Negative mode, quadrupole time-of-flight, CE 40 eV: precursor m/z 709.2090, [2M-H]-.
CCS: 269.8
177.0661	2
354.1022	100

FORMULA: C19H18ClN3O2
FRAGMENTS: 354.1022 C19H17ClN3O2-
